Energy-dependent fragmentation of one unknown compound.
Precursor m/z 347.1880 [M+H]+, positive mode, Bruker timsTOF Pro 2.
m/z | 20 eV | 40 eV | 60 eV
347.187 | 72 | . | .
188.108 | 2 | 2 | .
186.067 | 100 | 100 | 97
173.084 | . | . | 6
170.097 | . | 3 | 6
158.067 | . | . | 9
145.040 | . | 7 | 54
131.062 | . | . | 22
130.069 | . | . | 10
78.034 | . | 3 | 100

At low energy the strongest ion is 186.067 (C10H8N3O+), but at high energy 78.034 (C5H4N+) outgrows it.
- Candidate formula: C21H22N4O
- Give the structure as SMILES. Cc1cc(C)c2c(c1)CCN(C(=O)c1cnn(-c3ccccn3)c1C)C2
- What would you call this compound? 6,8-dimethyl-2-[5-methyl-1-(pyridin-2-yl)-1H-pyrazole-4-carbonyl]-1,2,3,4-tetrahydroisoquinoline
